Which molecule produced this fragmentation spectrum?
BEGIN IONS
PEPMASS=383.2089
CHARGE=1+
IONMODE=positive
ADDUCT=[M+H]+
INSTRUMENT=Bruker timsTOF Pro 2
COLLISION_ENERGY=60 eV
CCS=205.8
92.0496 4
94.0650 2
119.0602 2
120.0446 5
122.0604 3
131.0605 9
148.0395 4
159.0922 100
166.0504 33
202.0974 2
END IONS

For [M+H]+ the neutral molecule weighs 383.2089 - 1.0073 = 382.2016.
58 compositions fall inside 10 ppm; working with C21H26N4O3 (+3.0 ppm; RDBE 11).
Taking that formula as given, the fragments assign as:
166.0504 C8H8NO3+, loss of C13H19N3
159.0922 C10H11N2+, loss of C11H16N2O3
148.0395 C8H6NO2+, loss of C13H21N3O
131.0605 C8H7N2+, loss of C13H20N2O3
120.0446 C7H6NO+, loss of C14H21N3O2
92.0496 C6H6N+, loss of C15H21N3O3
Substructure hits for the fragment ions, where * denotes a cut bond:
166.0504 *OC(=O)c1c(C)[nH]c(C(*)=O)c1C
159.0922 *CCCc1nc2ccccc2[nH]1
148.0395 *C(=O)c1[nH]c(C)c(C(*)=O)c1C
131.0605 *Cc1nc2ccccc2[nH]1
Best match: Cc1[nH]c(C(=O)NCCCc2nc3ccccc3[nH]2)c(C)c1C(=O)OC(C)C [C21H26N4O3]
